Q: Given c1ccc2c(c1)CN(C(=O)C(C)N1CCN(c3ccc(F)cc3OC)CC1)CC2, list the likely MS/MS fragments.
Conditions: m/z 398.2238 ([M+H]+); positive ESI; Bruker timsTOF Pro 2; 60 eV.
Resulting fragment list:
84.081; 51
138.035; 14
152.051; 41
168.083; 11
180.082; 21
193.078; 22
207.093; 11
208.101; 100
Collision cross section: 202.2
